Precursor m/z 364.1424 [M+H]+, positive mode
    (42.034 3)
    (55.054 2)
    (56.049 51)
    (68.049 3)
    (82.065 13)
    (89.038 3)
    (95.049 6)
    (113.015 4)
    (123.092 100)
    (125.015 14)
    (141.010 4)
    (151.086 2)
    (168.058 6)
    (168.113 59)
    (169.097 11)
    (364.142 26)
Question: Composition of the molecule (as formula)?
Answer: C18H22ClN3O3
Question: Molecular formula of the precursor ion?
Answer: C18H23ClN3O3+
Question: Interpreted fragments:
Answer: 168.113 C8H14N3O+, 123.092 C7H11N2+, 56.049 C3H6N+
Question: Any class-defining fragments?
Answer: 125.015 = chlorobenzyl
Question: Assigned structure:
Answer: CCC(NC(=O)Cc1c(C)nn(C)c1C)(C(=O)O)c1ccc(Cl)cc1
Question: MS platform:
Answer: Orbitrap ID-X, MSn scans merged into one pseudo-MS2
Question: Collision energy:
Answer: NCE 20/40/45/60 merged
